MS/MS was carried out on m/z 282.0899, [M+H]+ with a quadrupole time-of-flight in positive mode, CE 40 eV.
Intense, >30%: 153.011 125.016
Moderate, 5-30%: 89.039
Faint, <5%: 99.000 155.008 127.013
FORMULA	C14H16ClNO3
SMILES	C(=O)(O)CN(CC1CC1)C(=O)c1cccc(C)c1Cl
